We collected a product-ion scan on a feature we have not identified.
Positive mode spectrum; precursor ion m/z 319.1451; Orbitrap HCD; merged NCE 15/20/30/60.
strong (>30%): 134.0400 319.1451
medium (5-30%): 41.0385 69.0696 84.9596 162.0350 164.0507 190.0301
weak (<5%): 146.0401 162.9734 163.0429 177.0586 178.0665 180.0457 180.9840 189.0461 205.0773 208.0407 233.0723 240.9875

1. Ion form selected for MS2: [M+H]+
2. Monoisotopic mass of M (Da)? 318.1380
3. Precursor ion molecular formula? C17H20FN2O3+
4. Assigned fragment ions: 190.0301 C10H5FNO2+; 164.0507 C9H7FNO+; 163.0429 C9H6FNO+; 162.0350 C9H5FNO+; 134.0400 C8H5FN+; 69.0696 C5H9+; 41.0385 C3H5+
5. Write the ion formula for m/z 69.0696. C5H9+
6. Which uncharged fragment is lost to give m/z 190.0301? C7H15NO
7. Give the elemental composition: C17H19FN2O3
8. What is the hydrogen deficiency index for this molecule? 9
9. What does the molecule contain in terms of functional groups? amide, benzene ring, pyridine, morpholine, aryl fluoride
10. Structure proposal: CCC1(C)COCCN1C(=O)c1cc(=O)[nH]c2ccc(F)cc12
